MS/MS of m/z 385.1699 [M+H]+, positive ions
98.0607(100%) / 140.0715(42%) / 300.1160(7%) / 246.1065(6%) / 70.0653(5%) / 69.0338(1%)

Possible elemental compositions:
C20H24N4O2S (+1.6 ppm), C13H21FN10OS (+5.6 ppm), C25H24N2S (-8.8 ppm); 98 CHNOPSFCl formulas within 10 ppm
Molecular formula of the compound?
C20H24N4O2S
Interpret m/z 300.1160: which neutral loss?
C4H7NO
Translate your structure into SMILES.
O=C1CCCN1CCC(=O)N1CCC(c2nc(-c3ccncc3)cs2)CC1
Instrument:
Bruker timsTOF Pro 2
Which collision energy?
40 eV
Collision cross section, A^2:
186.4
